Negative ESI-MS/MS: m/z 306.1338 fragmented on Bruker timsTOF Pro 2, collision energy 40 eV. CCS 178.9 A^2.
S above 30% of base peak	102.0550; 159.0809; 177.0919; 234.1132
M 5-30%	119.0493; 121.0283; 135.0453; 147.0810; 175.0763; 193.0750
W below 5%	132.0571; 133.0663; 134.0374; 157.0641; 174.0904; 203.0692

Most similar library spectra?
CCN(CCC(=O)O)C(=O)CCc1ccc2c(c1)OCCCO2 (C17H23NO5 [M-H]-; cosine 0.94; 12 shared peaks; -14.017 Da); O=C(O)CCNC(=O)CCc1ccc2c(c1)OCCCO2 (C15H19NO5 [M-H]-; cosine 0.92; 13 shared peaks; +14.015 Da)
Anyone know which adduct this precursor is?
[M-H]-
Exact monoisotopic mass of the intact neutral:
307.1420
Formulas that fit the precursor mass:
C10H22N5O4P (+0.4 ppm), C16H21NO5 (-2.9 ppm), C14H20F3NO3 (+5.0 ppm), C17H17N5O (-7.3 ppm); 26 CHNOPSFCl formulas within 10 ppm
From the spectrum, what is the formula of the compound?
C16H21NO5
Annotate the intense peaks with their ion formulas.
234.1132 C13H16NO3-, 177.0919 C11H13O2-, 159.0809 C11H11O-
RDBE:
7
Structure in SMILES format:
CN(CCC(=O)O)C(=O)CCc1ccc2c(c1)OCCCO2
